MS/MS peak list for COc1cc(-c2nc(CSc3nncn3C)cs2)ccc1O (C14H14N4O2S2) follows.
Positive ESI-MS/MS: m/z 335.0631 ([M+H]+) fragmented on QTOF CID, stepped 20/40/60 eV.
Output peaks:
#peak_mz	norm. int.
220.0436	1.00
150.0560	0.21
335.0645	0.10
135.0322	0.06
70.9960	0.03
188.0173	0.03
205.0202	0.02
